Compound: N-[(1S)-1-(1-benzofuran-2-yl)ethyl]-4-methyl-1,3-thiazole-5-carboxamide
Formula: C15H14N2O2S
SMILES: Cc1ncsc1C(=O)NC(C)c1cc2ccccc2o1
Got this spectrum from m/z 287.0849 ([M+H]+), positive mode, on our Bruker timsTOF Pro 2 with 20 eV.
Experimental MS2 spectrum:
strong (>30%): 143.028 [C5H7N2OS+] 287.085 [C15H15N2O2S+]
medium (5-30%): 100.022 [C4H6NS+] 145.066 [C10H9O+]
weak (<5%): 126.002 [C5H4NOS+] 169.044 [C7H9N2OS+]
Collision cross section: 173.8
